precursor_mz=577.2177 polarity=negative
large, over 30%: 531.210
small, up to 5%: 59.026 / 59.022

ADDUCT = [M+HCOO]-
CANDIDATE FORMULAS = C29H27F3N6O (-0.7 ppm), C31H36ClF3S (+3.1 ppm), C15H33F5N8O5S (-3.7 ppm); 198 CHNOPSFCl formulas within 5 ppm
FORMULA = C29H27F3N6O
FRAGMENTS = 531.210 C29H26F3N6O-
SMILES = C1CN(Cc2ccc(NC(=O)c3ccc(C)c(C#Cc4cnc5[nH]ncc5c4)c3)cc2C(F)(F)F)CCN1C
INSTRUMENT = Orbitrap ID-X
COLLISION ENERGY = NCE 20%
